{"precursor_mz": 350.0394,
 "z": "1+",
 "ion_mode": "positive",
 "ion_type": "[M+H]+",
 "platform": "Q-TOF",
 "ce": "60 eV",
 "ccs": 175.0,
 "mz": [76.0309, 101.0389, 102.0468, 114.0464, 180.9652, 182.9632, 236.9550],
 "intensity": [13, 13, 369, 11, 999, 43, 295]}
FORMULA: C16H16BrNO3
GROUPS: amide; alcohol; benzene ring; furan; aryl bromide
SMILES: C(=O)(c1cc2cc(C)cc(Br)c2o1)N1CC(O)(C2CC2)C1
